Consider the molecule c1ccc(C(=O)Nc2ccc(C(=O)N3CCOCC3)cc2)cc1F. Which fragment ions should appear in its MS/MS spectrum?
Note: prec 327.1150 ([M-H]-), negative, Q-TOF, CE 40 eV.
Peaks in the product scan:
#Ion m/z	Abund	Annotation
75.0243	22	C6H3-
95.0304	95	C6H4F-
118.0300	35	C7H4NO-
162.0200	36
206.0819	4
213.0591	13	C13H8FNO-
231.0776	17	C12H11N2O3-
327.1149	100	C18H16FN2O3-
Collision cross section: 183.9
